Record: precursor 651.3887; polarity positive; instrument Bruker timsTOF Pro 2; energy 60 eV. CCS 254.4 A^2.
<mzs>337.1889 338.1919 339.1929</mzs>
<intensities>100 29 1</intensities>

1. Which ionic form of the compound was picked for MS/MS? [2M+Na]+
2. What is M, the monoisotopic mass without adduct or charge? 314.1994
3. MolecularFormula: C19H26N2O2
